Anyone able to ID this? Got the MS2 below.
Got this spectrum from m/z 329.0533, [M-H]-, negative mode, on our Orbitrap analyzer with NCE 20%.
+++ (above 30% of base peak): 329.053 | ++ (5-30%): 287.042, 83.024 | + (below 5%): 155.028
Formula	C15H14N4OS2
Smiles	CC(=O)Nc1nc(C)c(-c2csc(Nc3ccccc3)n2)s1
